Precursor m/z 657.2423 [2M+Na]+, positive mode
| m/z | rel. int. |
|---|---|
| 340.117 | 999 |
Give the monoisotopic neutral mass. 317.1263
Elemental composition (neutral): C17H19NO5
What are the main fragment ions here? 340.117 C17H19NNaO5+
Instrument: Bruker timsTOF Pro 2
Energy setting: 20 eV
CCS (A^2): 241.9
